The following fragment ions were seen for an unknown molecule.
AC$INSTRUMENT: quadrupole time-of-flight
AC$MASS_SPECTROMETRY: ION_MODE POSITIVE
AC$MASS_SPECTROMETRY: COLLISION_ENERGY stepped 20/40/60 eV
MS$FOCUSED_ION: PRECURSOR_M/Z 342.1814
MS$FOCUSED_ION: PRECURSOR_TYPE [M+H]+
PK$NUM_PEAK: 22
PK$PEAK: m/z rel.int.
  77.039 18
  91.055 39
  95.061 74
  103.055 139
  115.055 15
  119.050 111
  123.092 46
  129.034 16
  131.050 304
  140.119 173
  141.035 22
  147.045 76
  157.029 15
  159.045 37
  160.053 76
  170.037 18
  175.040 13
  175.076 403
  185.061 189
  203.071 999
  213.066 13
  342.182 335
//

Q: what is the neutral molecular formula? C19H23N3O3. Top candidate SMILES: c1c(C2CC2C(=O)NCCCc2cn[nH]c2C)ccc2c1OCCO2.
